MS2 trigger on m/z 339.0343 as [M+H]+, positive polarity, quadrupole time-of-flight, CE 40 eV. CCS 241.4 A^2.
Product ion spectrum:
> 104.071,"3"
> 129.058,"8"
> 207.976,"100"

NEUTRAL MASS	338.0266
FORMULA	C14H15BrN2O3
FRAGMENTS	207.976 C9H7BrN+, 129.058 C9H7N+
NAME	methyl (2S)-2-[2-(5-bromo-1H-indol-3-yl)acetamido]propanoate
SMILES	COC(=O)C(C)NC(=O)Cc1c[nH]c2ccc(Br)cc12
